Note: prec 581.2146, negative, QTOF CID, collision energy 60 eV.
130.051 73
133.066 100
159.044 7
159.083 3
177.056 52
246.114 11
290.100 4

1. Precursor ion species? [2M-H]-
2. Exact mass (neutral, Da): 291.1107
3. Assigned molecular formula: C15H17NO5
4. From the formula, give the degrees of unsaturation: 8
5. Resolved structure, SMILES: O=C(O)C1COCCN1C(=O)C1CCOc2ccccc21
